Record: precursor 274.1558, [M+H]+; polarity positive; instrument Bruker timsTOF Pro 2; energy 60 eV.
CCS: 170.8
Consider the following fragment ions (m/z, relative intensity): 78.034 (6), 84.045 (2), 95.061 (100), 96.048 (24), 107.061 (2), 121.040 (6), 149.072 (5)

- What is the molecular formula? C15H19N3O2
- Write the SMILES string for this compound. O=C(Nc1ccncc1)C1CC(=O)N(C2CCCC2)C1
